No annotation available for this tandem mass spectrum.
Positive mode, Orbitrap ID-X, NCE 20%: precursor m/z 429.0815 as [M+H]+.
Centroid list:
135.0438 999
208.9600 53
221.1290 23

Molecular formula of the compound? C21H21BrN2O3. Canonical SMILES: COc1ccc(C(=O)N2CCN(C(=O)C=Cc3ccc(Br)cc3)CC2)cc1.
